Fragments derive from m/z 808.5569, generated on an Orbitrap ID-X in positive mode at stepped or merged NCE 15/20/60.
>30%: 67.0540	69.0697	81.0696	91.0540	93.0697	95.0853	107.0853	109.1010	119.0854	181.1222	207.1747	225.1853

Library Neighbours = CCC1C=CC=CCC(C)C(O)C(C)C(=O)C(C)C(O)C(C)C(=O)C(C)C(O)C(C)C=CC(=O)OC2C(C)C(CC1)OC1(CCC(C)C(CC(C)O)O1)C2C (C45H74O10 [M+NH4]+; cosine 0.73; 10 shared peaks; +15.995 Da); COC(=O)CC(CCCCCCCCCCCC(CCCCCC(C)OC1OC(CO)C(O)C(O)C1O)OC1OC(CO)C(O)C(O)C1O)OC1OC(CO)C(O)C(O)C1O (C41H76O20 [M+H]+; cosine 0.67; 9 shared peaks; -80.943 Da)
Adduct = [M+NH4]+
Formula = C45H74O11
Precursor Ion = C45H78NO11+
Np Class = Polyketides > Macrolides > Oligomycins
Smiles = CCC1C=CC=CCC(C)C(O)C(C)(O)C(=O)C(C)C(O)C(C)C(=O)C(C)C(O)C(C)C=CC(=O)OC2C(C)C(CC1)OC1(CCC(C)C(CC(C)O)O1)C2C
Name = Oligomycin A
